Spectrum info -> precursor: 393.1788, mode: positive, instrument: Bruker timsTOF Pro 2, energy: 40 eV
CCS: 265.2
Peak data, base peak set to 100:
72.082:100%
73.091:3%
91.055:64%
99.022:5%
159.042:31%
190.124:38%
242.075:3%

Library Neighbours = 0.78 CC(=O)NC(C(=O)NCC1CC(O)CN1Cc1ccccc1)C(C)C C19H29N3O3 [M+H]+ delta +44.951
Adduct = [M+H]+
Neutral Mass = 392.1712
Candidate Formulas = C21H23F3N2O2 (+0.9 ppm), C13H27F3N4O4S (+2.6 ppm), C16H26F2N4O3S (+5.5 ppm), C18H27ClF2N2O3 (+9.4 ppm); 109 CHNOPSFCl formulas within 10 ppm
Formula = C21H23F3N2O2
Fragments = 159.042 C8H6F3+, 99.022 C8H3+, 73.091 C4H11N+, 72.082 C4H10N+
Smiles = CC(C)C(NC(=O)Cc1ccccc1)C(=O)NCc1cccc(C(F)(F)F)c1
